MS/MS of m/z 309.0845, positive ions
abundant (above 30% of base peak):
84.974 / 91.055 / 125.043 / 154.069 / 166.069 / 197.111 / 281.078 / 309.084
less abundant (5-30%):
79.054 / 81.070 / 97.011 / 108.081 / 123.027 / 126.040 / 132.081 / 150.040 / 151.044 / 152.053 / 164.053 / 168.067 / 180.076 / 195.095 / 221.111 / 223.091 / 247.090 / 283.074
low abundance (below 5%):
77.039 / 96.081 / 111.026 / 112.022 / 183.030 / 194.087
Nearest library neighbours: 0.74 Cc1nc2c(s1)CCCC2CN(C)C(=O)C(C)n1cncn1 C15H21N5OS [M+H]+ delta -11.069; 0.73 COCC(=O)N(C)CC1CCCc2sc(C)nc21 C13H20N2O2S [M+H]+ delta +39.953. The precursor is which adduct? [M+H]+. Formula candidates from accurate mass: C13H16N4OS2 (+2.2 ppm), C8H17FO11 (+5.6 ppm), C15H17ClN2OS (+7.2 ppm), C8H16F3N2O5P (+7.6 ppm); 68 CHNOPSFCl formulas within 10 ppm. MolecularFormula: C13H16N4OS2. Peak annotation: 197.111 C10H17N2S+, 166.069 C9H12NS+, 125.043 C7H9S+. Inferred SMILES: Cc1nc2c(s1)CCCC2CN(C)C(=O)c1csnn1. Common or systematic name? N-methyl-N-[(2-methyl-4,5,6,7-tetrahydro-1,3-benzothiazol-4-yl)methyl]-1,2,3-thiadiazole-4-carboxamide. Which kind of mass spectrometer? Bruker timsTOF Pro 2. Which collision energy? 20/40/60 eV combined. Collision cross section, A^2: 167.7.
